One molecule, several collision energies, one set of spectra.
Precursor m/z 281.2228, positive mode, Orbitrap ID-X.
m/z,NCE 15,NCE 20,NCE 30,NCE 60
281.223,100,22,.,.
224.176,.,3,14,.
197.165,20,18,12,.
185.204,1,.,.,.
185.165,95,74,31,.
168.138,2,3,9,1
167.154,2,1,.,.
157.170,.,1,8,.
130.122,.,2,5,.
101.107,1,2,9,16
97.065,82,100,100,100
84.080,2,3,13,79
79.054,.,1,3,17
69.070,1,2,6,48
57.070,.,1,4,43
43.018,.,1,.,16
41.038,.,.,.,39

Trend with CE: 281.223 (C16H29N2O2+) dominant early, 97.065 (C6H9O+) dominant late.
- Precursor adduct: [M+H]+
- Fragment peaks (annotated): 197.165 C11H21N2O+, 185.165 C10H21N2O+, 101.107 C5H13N2+, 97.065 C6H9O+, 84.080 C5H10N+, 79.054 C6H7+, 69.070 C5H9+, 57.070 C4H9+
- Chemical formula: C16H28N2O2
- Any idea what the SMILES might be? CC(C)CC(=O)N1CCC(NC(=O)C2CC2(C)C)CC1
